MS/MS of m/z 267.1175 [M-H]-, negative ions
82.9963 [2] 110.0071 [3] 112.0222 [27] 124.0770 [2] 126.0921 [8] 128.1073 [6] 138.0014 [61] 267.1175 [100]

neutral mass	268.1245
candidate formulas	C13H20N2O2S (+0.8 ppm), C11H22FO4P (+3.0 ppm), C8H21ClN6S (+4.0 ppm), C11H25O3PS (-5.3 ppm); 20 CHNOPSFCl formulas within 10 ppm
formula	C13H20N2O2S
rdbe	5
smiles	Cc1cscc1NC(=O)N1CCCC1CCCO
name	2-(3-hydroxypropyl)-N-(4-methylthiophen-3-yl)pyrrolidine-1-carboxamide
instrument	Bruker timsTOF Pro 2
collision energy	20/40/60 eV combined
ccs	165.3
